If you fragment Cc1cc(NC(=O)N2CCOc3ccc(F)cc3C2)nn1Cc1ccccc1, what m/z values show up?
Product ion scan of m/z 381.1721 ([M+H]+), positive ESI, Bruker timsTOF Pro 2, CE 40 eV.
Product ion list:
91.055 100
123.061 5 C8H8F+
125.040 5 C7H6FO+
151.056 8 C9H8FO+
168.083 13 C9H11FNO+
214.098 10
257.141 11
